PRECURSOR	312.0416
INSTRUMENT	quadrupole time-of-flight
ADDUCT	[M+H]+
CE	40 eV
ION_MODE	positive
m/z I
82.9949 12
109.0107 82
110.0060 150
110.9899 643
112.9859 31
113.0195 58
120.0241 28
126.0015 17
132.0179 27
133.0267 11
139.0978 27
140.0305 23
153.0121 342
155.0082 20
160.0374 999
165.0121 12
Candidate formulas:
C8H11F5NO4P (-0.8 ppm), C13H8F3N3OS (+1.0 ppm), C10H16Cl2N3O2P (-4.5 ppm), C9H8F3N3O6 (-7.1 ppm), C7H11ClFN7O2S (-7.8 ppm); 72 CHNOPSFCl formulas within 10 ppm
Anyone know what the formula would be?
C13H8F3N3OS
Title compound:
2,4,5-trifluoro-N-{[5-(thiophen-2-yl)-1,3,4-oxadiazol-2-yl]methyl}aniline
Putative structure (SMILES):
Fc1cc(F)c(NCc2nnc(-c3cccs3)o2)cc1F
